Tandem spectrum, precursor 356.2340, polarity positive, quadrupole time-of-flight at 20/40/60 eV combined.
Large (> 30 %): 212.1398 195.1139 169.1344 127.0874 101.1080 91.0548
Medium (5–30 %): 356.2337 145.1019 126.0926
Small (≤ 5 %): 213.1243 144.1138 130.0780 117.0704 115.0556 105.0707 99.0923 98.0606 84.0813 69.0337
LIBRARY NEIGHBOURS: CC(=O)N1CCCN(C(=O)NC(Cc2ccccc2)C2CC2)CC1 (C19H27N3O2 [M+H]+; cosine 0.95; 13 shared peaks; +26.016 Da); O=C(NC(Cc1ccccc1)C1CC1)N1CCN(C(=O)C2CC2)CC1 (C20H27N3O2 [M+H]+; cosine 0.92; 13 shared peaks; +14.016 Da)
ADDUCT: [M+H]+
NEUTRAL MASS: 355.2260
FORMULA: C21H29N3O2
SMILES: O=C(NC(Cc1ccccc1)C1CC1)N1CCCN(C(=O)C2CC2)CC1
